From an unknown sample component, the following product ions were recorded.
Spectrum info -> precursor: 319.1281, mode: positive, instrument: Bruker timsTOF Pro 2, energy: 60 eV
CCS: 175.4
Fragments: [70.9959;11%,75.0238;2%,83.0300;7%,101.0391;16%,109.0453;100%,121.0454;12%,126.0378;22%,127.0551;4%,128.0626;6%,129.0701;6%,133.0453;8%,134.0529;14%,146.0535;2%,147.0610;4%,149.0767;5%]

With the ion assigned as [M+H]+, the free molecule has mass 319.1281 - 1.0073 = 318.1208.
Of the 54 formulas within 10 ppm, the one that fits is C17H19FN2OS (+1.9 ppm, RDBE 9).
How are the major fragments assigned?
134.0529 C9H7F+, loss of C8H13N2OS
133.0453 C9H6F+, loss of C8H14N2OS
129.0701 C10H9+, loss of C7H11FN2OS
126.0378 C6H8NS+, loss of C11H12FNO
121.0454 C8H6F+, loss of C9H14N2OS
109.0453 C7H6F+, loss of C10H14N2OS; fluorobenzyl
101.0391 C8H5+, loss of C9H15FN2OS
Which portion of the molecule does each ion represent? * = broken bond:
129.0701 *c1ccccc1C1(*)CCC1
126.0378 *Cc1csc(CC)n1
Structure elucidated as CCc1nc(CC(=O)NC2(c3ccccc3F)CCC2)cs1; its formula is C17H19FN2OS.
